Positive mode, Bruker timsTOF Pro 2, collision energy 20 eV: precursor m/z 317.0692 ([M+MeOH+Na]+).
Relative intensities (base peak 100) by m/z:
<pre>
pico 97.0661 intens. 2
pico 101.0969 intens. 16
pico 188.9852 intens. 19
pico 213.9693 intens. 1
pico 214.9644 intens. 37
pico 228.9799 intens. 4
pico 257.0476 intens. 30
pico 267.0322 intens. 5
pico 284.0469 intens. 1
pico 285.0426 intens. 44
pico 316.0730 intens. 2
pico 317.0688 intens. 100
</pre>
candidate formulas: C19H6N2 (+2.5 ppm), C11H10N4O2S (+5.0 ppm), C6H11ClN8S (+8.3 ppm); 39 CHNOPSFCl formulas within 10 ppm
formula: C11H10N4O2S
fragments: 285.0426 C11H10N4NaO2S+; 267.0322 C11H8N4NaOS+; 257.0476 C10H10N4NaOS+
smiles: Cc1nonc1Cn1cnc2c(C)csc2c1=O
